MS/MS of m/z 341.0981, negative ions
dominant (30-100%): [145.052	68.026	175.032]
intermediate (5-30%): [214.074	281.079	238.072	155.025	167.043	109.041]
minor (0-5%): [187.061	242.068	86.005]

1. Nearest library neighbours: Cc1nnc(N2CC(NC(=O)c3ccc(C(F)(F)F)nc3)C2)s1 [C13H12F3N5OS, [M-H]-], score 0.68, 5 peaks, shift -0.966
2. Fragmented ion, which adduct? [M-H]-
3. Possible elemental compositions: C13H13F3N6O2 (+0.5 ppm), C10H14F4N6O3 (-2.8 ppm), C13H25Cl2N2O2P (+6.7 ppm), C13H19ClN6OS (+7.1 ppm), C19H11FN6 (+7.2 ppm); 85 CHNOPSFCl formulas within 10 ppm
4. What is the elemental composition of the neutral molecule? C13H13F3N6O2
5. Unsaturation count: 9
6. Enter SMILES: CC(NC(=O)c1ccnc(-n2cncn2)c1)C(=O)NCC(F)(F)F
7. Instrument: Bruker timsTOF Pro 2
8. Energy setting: 40 eV
9. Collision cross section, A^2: 176.2
